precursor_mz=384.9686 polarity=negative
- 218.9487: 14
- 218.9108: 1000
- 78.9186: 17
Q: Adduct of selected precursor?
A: [M-H]-
Q: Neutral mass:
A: 385.9758
Q: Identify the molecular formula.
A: C14H15BrN2O2S2
Q: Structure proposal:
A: CC(C)C(=NNS(=O)(=O)c1ccc(Br)cc1)c1cccs1
Q: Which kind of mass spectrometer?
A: Orbitrap ID-X
Q: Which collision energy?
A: NCE 20
